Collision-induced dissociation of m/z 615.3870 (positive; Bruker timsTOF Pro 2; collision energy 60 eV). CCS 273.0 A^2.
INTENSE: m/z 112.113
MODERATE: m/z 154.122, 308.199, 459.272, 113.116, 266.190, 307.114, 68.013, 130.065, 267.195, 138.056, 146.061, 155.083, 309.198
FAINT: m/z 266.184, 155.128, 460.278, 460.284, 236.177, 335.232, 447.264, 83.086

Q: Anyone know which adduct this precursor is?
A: [2M+H]+
Q: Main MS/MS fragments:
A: 154.122 C9H16NO+, 112.113 C7H14N+, 68.013 C3H2NO+
Q: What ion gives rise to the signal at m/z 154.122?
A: C9H16NO+
Q: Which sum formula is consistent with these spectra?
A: C16H25N3O3
Q: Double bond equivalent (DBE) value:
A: 6
Q: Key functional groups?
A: amide; piperidine
Q: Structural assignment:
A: CC(=O)N1CCC(NC(=O)c2conc2C(C)C)C(C)(C)C1
